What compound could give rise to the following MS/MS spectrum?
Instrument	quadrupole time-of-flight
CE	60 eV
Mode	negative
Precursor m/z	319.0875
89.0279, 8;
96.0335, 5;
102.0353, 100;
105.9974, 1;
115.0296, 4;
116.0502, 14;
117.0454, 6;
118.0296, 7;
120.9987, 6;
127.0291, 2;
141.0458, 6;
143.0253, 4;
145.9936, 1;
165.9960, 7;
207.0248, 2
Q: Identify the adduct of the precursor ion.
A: [M-H]-
Q: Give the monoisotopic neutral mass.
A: 320.0943
Q: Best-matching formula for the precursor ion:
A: C14H15N4O3S-
Q: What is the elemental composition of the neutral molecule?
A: C14H16N4O3S
Q: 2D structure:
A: COc1cn(C)nc1C(C)NS(=O)(=O)c1cccc(C#N)c1
